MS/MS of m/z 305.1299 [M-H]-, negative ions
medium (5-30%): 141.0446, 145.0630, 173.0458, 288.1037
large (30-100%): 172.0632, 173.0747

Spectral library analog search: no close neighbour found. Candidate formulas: C13H23ClF4O (-0.6 ppm), C19H18N2O2 (+1.1 ppm), C8H20F2N4O6 (+6.8 ppm), C12H23N2O5P (+8.9 ppm), C16H22N2O2S (-9.9 ppm); 33 CHNOPSFCl formulas within 10 ppm. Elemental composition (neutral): C19H18N2O2. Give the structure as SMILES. C1Cc2cc(CCc3nc4ccc(C)cc4c(=O)[nH]3)ccc2O1. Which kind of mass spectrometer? Bruker timsTOF Pro 2. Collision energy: 60 eV. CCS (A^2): 179.9.
